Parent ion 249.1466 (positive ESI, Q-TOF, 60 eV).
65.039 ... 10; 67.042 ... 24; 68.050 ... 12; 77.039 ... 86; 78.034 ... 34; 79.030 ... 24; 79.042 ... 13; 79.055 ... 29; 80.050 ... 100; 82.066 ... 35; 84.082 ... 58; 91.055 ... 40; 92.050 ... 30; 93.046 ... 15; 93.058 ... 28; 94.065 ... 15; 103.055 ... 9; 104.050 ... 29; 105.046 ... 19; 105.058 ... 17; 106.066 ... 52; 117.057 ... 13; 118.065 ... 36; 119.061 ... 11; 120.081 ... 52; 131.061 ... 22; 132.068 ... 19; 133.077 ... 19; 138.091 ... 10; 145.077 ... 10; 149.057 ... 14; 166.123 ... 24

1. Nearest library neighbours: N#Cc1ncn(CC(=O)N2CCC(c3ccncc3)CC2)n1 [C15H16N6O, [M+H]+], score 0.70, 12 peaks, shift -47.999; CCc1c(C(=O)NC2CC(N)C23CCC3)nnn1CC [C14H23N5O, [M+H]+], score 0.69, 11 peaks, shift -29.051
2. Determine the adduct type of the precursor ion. [M+H]+
3. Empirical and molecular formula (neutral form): C11H16N6O
4. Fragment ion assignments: 84.082 C5H10N+, 82.066 C5H8N+, 80.050 C5H6N+
5. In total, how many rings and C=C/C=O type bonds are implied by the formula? 7
6. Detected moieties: pyrrolidine
7. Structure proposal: CCOCC1CCN(c2ccc3nnnn3n2)C1
